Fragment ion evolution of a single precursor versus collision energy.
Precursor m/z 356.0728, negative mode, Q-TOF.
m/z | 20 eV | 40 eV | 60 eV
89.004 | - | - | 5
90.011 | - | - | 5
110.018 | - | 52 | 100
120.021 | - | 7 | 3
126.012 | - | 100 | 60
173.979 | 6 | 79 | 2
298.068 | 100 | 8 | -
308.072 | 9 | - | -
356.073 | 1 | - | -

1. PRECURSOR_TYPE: [M-H]-
2. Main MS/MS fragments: 298.068 C12H13FN3O3S-, 126.012 C4H4N3S-
3. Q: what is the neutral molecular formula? C14H16FN3O5S
4. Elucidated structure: CCN(c1cnn(C)c1)S(=O)(=O)c1ccc(OCC(=O)O)c(F)c1
